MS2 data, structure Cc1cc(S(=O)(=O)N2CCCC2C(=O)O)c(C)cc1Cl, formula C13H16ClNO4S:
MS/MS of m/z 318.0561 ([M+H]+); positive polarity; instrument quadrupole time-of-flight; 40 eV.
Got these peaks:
strong (>30%): 139.0315 [C8H8Cl+] 103.0546 [C8H7+]
medium (5-30%): 167.0370 77.0387 [C6H5+]
weak (<5%): 202.9936 [C8H8ClO2S+] 70.0656 [C4H8N+]
Ion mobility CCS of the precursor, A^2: 164.5
